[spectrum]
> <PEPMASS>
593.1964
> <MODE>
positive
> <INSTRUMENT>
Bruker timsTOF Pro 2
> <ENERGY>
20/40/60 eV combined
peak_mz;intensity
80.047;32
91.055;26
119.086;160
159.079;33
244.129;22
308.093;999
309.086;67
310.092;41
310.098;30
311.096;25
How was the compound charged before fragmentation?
[2M+Na]+
Formula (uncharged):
C13H19NO4S
Any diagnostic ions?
91.055 = benzyl/tropylium
Identify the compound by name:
2-[N-methyl(4-ethylphenyl)methanesulfonamido]propanoic acid
What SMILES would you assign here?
CCc1ccc(CS(=O)(=O)N(C)C(C)C(=O)O)cc1
